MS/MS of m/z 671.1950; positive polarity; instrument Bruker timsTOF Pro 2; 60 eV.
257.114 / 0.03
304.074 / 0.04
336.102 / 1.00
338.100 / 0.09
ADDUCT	[2M+H]+
FORMULA	C15H17N3O4S
